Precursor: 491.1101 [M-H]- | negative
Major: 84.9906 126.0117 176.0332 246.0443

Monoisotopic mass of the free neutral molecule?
492.1176
What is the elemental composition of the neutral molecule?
C23H20ClF3N4O3
What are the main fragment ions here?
246.0443 C12H9ClN3O-; 176.0332 C7H5F3NO-; 84.9906 CF3O-
What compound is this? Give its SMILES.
O=C(Nc1ccc(OC(F)(F)F)cc1)C1CCCN(c2ccc(=O)n(-c3cccc(Cl)c3)n2)C1
Instrument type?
Orbitrap ID-X
Collision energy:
NCE 60
